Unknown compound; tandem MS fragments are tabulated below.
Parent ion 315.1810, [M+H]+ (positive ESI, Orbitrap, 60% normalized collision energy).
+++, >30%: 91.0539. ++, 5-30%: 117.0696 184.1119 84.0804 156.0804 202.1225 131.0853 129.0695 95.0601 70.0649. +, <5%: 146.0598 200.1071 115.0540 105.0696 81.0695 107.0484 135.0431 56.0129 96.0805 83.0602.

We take [M+H]+, so the intact neutral weighs 315.1810 - 1.0073 = 314.1737 Da.
There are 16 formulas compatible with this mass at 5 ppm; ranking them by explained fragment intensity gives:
C17H22N4O2 -1.8 ppm, 96%
C10H19FN10O +3.2 ppm, 90%
C12H23ClN8 +1.0 ppm, 77%
The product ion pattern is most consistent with C17H22N4O2 (mass error -1.8 ppm, RDBE 9).
Can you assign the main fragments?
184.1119 C13H14N+, loss of C4H9N3O2
156.0804 C11H10N+, loss of C6H13N3O2
117.0696 C9H9+, loss of C8H14N4O2
91.0539 C7H7+, loss of C10H16N4O2; benzyl/tropylium
84.0804 C5H10N+, loss of C12H13N3O2; tetrahydropyridinium (piperidine type)
We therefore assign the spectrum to Cc1noc(CNC(=O)N2CCCCC2Cc2ccccc2)n1, a compound of formula C17H22N4O2.
